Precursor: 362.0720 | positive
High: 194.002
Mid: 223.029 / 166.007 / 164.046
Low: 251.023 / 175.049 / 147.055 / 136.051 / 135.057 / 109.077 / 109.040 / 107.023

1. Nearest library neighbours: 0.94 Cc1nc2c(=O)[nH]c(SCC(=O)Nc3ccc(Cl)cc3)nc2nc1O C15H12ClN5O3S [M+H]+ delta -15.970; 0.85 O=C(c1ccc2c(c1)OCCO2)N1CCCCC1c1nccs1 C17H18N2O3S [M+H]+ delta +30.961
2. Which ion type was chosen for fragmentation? [M+H]+
3. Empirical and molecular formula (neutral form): C15H12FN5O3S
4. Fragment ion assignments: 194.002 C7H4N3O2S+
5. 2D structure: c1cc(NC(=O)CSc2nc3nc(O)c(C)nc3c(=O)[nH]2)ccc1F
6. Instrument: Bruker timsTOF Pro 2
7. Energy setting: 40 eV
8. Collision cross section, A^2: 184.8
